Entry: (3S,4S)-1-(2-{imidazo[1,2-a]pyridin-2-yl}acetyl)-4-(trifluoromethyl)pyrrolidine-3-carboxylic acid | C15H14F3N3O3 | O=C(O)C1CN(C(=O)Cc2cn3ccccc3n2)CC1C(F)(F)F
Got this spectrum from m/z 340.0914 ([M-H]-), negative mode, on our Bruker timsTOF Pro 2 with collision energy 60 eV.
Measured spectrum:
[69.0136,7];[109.0271,10] (C4H4F3-);[114.0358,21];[114.0381,12];[118.0459,10] (C5H6F2N-);[156.0556,100] (C9H6N3-);[157.0392,20] (C9H5N2O-)
Ion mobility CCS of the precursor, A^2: 170.2
